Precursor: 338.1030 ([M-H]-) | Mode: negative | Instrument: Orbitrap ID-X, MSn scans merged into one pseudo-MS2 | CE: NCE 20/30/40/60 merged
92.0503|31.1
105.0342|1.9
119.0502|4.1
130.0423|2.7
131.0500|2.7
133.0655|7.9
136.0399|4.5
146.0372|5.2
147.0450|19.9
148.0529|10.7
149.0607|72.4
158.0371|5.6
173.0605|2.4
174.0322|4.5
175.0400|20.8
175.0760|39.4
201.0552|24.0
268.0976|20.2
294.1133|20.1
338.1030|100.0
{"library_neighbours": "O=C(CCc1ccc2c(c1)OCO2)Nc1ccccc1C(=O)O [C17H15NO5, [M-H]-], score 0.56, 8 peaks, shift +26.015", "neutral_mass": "339.1107", "formula": "C19H17NO5", "smiles": "c1(NC(=O)C2CC2c2ccc3c(c2)OCCO3)ccc(C(=O)O)cc1"}
